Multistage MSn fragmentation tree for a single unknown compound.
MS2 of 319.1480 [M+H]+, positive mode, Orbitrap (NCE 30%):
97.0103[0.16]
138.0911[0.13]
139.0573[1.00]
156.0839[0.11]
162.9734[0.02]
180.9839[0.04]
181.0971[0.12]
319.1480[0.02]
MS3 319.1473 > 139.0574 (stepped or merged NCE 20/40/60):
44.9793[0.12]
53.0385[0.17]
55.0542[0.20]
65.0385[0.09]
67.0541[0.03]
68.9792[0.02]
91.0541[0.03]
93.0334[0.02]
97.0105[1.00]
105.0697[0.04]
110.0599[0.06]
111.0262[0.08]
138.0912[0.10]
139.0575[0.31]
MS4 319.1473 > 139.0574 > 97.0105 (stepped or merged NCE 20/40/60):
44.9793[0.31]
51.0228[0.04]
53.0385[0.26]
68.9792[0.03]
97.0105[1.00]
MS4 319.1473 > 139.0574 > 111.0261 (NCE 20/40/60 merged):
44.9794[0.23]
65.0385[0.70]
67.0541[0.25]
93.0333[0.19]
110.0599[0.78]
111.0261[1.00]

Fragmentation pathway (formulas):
C17H23N2O2S+ -(C9H12N2O2)-> C8H11S+ -(C3H6)-> C5H5S+
C17H23N2O2S+ -(C9H12N2O2)-> C8H11S+ -(C2H4)-> C6H7S+
{"formula": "C17H22N2O2S", "smiles": "CCOc1ccc(NC(=O)NCC(C)(C)c2ccsc2)cc1"}
